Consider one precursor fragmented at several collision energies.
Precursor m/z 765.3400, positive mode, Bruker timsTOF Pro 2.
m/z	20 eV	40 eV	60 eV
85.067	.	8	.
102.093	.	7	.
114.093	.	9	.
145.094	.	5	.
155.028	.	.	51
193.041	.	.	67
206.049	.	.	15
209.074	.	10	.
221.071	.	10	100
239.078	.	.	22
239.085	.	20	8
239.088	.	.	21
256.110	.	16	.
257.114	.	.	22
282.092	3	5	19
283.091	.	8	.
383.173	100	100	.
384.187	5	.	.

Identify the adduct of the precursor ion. [2M+H]+
Interpreted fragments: 383.173 C19H28ClN2O4+, 256.110 C13H19ClNO2+, 193.041 C11H10ClO+
Molecular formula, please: C19H27ClN2O4
Structure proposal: C1COCCC1(CNC(=O)NC1CC(OC)C1)c1cc(Cl)ccc1OC
Assigned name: 1-{[4-(5-chloro-2-methoxyphenyl)oxan-4-yl]methyl}-3-[(1r,3r)-3-methoxycyclobutyl]urea
